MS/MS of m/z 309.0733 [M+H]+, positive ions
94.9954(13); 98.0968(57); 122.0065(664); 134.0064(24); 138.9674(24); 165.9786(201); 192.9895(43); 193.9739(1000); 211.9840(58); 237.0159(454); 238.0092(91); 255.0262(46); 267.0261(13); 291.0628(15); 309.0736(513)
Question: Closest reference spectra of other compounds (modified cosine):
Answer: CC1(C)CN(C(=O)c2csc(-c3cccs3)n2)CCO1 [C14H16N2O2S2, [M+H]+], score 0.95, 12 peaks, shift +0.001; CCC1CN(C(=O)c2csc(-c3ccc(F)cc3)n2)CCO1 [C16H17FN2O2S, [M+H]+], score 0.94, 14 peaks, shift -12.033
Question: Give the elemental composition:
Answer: C14H16N2O2S2
Question: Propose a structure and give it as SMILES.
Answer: CCC1CN(C(=O)c2csc(-c3cccs3)n2)CCO1
Question: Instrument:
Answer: Bruker timsTOF Pro 2
Question: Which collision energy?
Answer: 20/40/60 eV combined
Question: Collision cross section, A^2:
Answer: 168.9
